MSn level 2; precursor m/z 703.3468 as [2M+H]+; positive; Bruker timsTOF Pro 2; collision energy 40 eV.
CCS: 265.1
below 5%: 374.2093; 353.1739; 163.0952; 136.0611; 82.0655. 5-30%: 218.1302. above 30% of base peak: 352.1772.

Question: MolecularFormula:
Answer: C19H21N5O2
Question: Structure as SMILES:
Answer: O=C(c1n[nH]c2c1CCC2)N1CCC(n2c(=O)[nH]c3ccccc32)CC1
